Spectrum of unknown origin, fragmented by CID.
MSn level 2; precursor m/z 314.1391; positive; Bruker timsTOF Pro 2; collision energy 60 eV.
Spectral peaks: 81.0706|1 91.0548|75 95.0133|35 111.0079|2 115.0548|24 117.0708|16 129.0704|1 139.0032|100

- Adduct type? [M+H]+
- Formula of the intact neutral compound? C18H19NO4
- What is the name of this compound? 5-[2-(2-phenylethyl)pyrrolidine-1-carbonyl]furan-2-carboxylic acid
- SMILES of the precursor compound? O=C(O)c1ccc(C(=O)N2CCCC2CCc2ccccc2)o1
